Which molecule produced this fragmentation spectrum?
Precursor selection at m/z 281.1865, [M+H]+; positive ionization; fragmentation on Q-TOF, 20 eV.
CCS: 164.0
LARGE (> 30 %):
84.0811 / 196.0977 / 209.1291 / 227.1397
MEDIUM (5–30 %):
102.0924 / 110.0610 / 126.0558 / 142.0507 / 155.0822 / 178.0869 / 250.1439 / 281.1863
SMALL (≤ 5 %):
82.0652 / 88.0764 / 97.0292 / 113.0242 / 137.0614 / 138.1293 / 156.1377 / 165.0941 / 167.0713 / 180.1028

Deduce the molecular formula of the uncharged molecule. C15H24N2O3
Resolved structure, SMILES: CNC(=O)C1(C(=O)N2CCCC(OCC3CC3)C2)CC1
